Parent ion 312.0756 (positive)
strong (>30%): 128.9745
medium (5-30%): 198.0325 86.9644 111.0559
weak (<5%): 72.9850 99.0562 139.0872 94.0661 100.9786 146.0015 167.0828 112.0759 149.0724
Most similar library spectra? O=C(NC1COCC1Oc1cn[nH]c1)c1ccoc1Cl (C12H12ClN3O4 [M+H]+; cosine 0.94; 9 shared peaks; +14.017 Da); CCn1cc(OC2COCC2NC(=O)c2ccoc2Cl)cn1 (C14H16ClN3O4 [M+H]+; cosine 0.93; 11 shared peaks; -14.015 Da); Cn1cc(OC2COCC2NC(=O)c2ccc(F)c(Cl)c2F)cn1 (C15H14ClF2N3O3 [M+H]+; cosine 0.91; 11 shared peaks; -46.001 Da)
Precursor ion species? [M+H]+
Monoisotopic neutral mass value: 311.0673
Formula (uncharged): C13H14ClN3O4
Hydrogen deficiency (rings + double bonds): 8
What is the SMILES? Cn1cc(OC2COCC2NC(=O)c2ccoc2Cl)cn1
Instrument: Bruker timsTOF Pro 2
Energy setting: 40 eV
